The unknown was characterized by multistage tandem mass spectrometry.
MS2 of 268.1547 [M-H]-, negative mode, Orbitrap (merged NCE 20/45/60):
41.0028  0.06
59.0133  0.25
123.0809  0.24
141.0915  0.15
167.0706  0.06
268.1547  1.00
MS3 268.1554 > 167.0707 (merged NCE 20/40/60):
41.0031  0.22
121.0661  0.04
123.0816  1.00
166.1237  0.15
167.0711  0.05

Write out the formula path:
C14H22NO4- -(C5H11NO)-> C9H11O3-
Question: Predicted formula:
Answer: C14H23NO4
Question: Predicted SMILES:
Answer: CC1COCCN1C(=O)CC1(CC(=O)O)CCCC1
